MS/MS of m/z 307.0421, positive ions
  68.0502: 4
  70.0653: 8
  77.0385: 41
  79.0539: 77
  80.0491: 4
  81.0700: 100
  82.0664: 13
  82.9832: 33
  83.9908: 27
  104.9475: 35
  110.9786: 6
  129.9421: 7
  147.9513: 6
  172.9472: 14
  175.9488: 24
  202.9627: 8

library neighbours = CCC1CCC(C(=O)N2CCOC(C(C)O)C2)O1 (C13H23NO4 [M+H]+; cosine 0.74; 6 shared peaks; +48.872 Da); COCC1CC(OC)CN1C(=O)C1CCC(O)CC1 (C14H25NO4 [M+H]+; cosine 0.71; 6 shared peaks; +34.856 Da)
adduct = [M+H]+
formula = C10H14N2O5S2
precursor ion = C10H15N2O5S2+
fragments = 82.9832 C3HNS+; 81.0700 C6H9+; 79.0539 C6H7+
rdbe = 5
groups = carboxylic acid, sulfonamide
smiles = O=C(O)c1nscc1S(=O)(=O)NCC1CCCOC1
instrument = Bruker timsTOF Pro 2
collision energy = 60 eV
ccs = 158.5
